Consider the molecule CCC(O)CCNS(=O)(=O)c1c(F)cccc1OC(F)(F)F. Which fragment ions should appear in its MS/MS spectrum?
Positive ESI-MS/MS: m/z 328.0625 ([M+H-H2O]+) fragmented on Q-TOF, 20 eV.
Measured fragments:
# Peak m/z;Abundance;label
69.071;0.07;C5H9+
70.066;0.02;C4H8N+
84.082;0.02;C5H10N+
239.994;0.10;C7H5F3NO3S+
242.974;0.47;C7H3F4O3S+
251.995;0.03;C8H5F3NO3S+
260.000;0.05;C7H6F4NO3S+
272.000;1.00;C8H6F4NO3S+
328.063;0.28;C12H14F4NO3S+
CCS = 165.2
